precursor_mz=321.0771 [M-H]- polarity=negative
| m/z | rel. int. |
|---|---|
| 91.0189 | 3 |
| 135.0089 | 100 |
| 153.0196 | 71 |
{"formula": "C19H14O5", "precursor_ion": "C19H13O5-", "rdbe": "13", "smiles": "O=C(COC(=O)c1ccc(O)cc1O)c1ccc2ccccc2c1", "instrument": "Orbitrap ID-X", "collision_energy": "NCE 20%"}
